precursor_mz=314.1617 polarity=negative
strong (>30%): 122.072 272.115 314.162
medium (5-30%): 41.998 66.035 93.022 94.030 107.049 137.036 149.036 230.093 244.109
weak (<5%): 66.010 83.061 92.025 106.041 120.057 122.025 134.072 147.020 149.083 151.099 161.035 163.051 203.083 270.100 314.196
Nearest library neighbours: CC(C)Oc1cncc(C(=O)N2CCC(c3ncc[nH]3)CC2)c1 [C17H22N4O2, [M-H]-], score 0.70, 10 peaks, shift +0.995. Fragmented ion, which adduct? [M-H]-. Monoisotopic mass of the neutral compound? 315.1695. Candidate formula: C16H21N5O2. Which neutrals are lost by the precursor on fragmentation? C3H6 (propene) to 272.115. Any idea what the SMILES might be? CC(C)n1cnnc1C1CCN(C(=O)c2cncc(O)c2)CC1. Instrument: Orbitrap ID-X, MSn scans merged into one pseudo-MS2. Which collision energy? stepped or merged NCE 20/40/45/60.
